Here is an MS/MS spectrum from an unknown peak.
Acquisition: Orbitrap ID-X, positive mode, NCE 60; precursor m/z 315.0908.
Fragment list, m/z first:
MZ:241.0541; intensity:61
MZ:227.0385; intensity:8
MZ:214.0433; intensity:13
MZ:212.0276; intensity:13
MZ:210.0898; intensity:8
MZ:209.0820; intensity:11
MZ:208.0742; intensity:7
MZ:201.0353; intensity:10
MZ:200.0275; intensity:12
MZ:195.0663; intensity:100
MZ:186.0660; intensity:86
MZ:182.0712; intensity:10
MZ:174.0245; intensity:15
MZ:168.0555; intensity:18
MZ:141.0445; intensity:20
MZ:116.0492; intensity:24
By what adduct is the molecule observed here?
[M+H]+
So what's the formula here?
C15H14N4O2S
Output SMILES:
CCOC(=O)CSc1ncnc2c1cnn2-c1ccccc1
